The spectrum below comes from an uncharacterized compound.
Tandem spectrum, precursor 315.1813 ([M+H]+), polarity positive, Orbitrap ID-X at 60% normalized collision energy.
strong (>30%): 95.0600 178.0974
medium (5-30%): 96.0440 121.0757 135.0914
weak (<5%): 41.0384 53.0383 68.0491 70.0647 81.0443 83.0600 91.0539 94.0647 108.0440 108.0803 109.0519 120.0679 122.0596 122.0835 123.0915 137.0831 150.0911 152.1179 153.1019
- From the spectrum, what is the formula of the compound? C17H22N4O2
- Tentative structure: CCOc1ccc(NC(=O)N2CC(Cn3cc(C)cn3)C2)cc1
